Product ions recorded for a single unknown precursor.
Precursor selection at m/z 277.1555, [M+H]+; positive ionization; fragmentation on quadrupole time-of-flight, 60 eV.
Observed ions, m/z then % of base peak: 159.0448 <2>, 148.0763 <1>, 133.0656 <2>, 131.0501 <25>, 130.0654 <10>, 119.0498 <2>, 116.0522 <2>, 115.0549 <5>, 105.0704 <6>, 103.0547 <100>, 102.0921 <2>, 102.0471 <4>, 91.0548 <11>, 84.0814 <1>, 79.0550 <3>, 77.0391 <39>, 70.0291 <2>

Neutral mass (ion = [M+H]+): 277.1555 - 1.0073 = 276.1482 Da.
How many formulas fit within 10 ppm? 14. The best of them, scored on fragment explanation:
C15H20N2O3 +3.0 ppm, 99%
C13H17FN6 -6.0 ppm, 82%
C9H21N6O2P +6.7 ppm, 32%
C8H17FN8O2 +8.6 ppm, 52%
m/z 131.0501 fits C15H20N2O3 (as C9H7O+) and rules out C13H17FN6.
Chosen: C15H20N2O3. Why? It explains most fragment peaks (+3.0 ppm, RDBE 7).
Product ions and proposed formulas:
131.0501 C9H7O+, loss of C6H14N2O2
130.0654 C9H8N+, loss of C6H13NO3
103.0547 C8H7+, loss of C7H14N2O3
91.0548 C7H7+, loss of C8H14N2O3; benzyl/tropylium
77.0391 C6H5+, loss of C9H16N2O3; phenyl
Possible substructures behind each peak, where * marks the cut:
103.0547 *CCc1ccccc1*
91.0548 *Cc1ccccc1*
77.0391 *c1ccccc1*
Everything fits 2-{3-[(2R)-2-methylmorpholin-4-yl]-3-oxopropyl}benzamide, C15H20N2O3, SMILES CC1CN(C(=O)CCc2ccccc2C(N)=O)CCO1.
Stereochemistry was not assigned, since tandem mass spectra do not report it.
